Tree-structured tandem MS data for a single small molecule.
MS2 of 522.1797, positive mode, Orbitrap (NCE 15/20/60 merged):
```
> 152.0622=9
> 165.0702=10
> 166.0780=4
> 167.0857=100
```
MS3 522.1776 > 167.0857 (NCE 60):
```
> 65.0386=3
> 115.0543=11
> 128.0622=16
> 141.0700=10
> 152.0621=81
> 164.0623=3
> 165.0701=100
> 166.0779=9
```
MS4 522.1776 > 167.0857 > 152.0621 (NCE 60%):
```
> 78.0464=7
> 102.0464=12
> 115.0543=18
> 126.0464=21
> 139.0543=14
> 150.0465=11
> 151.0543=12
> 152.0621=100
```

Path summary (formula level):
C28H29ClN3O5+ -(C15H18ClN3O5)-> C13H11+ -(CH3)-> C12H8+
Question: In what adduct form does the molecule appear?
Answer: [M+H]+
Question: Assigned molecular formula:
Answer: C28H28ClN3O5
Question: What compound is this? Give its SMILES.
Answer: O=C(COCC(=O)N1CCN(C(c2ccccc2)c2ccccc2)CC1)Nc1ccc(Cl)cc1C(=O)O
